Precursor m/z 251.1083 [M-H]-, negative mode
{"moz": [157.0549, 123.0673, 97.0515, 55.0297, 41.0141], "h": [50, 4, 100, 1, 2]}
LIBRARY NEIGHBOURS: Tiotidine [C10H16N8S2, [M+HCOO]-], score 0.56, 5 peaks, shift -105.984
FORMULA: C10H16N6S
FRAGMENTS: 157.0549 C5H9N4S-; 123.0673 C5H7N4-; 97.0515 C3H5N4-
CLASS: Azoles / Imidazoles
NAME: cimetidine
SMILES: CN=C(NC#N)NCCSCc1nc[nH]c1C
INSTRUMENT: Orbitrap ID-X
COLLISION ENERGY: 20% (normalized)
